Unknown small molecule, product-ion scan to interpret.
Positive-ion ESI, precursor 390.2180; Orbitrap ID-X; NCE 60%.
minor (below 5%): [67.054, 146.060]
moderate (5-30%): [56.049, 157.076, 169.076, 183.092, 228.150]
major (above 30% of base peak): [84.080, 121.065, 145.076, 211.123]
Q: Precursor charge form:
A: [M+H]+
Q: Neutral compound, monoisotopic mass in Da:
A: 389.2103
Q: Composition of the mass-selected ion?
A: C24H28N3O2+
Q: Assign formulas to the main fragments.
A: 211.123 C14H15N2+, 183.092 C12H11N2+, 169.076 C11H9N2+, 157.076 C10H9N2+, 145.076 C9H9N2+, 121.065 C8H9O+, 84.080 C5H10N+, 56.049 C3H6N+
Q: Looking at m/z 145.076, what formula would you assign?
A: C9H9N2+
Q: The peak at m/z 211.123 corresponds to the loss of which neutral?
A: C10H13NO2
Q: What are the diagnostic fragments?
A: 121.065 = methoxybenzyl, 84.080 = tetrahydropyridinium (piperidine type)
Q: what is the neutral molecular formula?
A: C24H27N3O2
Q: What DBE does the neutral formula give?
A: 13
Q: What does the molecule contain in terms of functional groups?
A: amide, methoxy, secondary amine, benzene ring, pyridine, piperidine
Q: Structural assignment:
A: COc1ccc(CCC(=O)N(c2nccc3ccccc23)C2CCCNC2)cc1
Q: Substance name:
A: R-IMPP
